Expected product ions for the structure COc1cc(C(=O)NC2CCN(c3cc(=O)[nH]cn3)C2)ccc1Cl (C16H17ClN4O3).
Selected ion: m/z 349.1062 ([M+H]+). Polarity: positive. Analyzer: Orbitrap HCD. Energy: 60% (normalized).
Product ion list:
53.0384 : 2.2% (C4H5+); 68.0492 : 2.7% (C4H6N+); 70.0649 : 4.6% (C4H8N+); 77.0383 : 7.9% (C6H5+); 78.0461 : 2.1% (C6H6+); 95.0489 : 32.3%; 105.0445 : 5.7%; 113.0150 : 9.0% (C6H6Cl+); 124.0508 : 2.6% (C5H6N3O+); 125.9865 : 21.7%; 129.0100 : 12.3% (C6H6ClO+); 139.0057 : 10.6%; 141.0101 : 5.0% (C7H6ClO+); 147.0676 : 2.5%; 155.0258 : 2.8%; 159.0206 : 56.0%; 164.0818 : 8.6% (C8H10N3O+); 169.0051 : 100.0% (C8H6ClO2+); 169.0159 : 16.1%; 182.0368 : 2.6% (C9H9ClNO+)
